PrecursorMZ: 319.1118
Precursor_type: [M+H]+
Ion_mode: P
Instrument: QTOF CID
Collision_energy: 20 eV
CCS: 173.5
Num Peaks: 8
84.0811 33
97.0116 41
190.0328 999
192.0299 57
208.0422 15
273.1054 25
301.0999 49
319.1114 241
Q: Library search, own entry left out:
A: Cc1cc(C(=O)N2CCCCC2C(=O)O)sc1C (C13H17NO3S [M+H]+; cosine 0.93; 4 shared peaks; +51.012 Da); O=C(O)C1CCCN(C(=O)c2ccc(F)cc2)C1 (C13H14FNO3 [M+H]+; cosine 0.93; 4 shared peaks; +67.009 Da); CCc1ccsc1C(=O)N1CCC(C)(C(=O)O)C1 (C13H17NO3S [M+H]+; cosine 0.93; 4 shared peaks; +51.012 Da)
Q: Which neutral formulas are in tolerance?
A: C10H24Cl2N4OS (-0.8 ppm), C16H18N2O3S (+2.2 ppm), C13H25ClF2S2 (-2.8 ppm); 66 CHNOPSFCl formulas within 10 ppm
Q: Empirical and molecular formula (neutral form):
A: C16H18N2O3S
Q: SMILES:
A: O=C(CCc1nc2ccccc2s1)NC1(C(=O)O)CCCC1
